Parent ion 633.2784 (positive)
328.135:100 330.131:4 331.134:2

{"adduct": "[2M+Na]+", "formula": "C17H23NO2S", "instrument": "Bruker timsTOF Pro 2", "collision_energy": "20 eV", "ccs": "250.1"}
